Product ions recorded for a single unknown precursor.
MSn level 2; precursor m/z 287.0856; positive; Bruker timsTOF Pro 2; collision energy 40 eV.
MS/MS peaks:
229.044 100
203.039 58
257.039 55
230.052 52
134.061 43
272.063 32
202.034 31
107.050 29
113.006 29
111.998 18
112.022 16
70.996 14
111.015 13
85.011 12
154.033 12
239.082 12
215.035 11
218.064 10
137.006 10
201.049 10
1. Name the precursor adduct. [M+H]+
2. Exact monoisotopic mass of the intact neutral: 286.0776
3. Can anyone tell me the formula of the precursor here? C15H15N2O2S+
4. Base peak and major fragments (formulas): 272.063 C14H12N2O2S+, 257.039 C13H9N2O2S+, 230.052 C12H10N2OS+, 229.044 C12H9N2OS+, 107.050 C7H7O+
5. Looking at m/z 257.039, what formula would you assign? C13H9N2O2S+
6. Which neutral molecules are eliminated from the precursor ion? CH3 (a methyl radical) to 272.063
7. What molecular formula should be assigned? C15H14N2O2S
8. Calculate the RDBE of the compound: 10
9. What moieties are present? methoxy; benzene ring; thiazole
10. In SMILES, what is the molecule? COc1ccccc1-c1nc(-c2c(C)noc2C)cs1
11. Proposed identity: 4-[2-(2-methoxyphenyl)-1,3-thiazol-4-yl]-3,5-dimethyl-1,2-oxazole
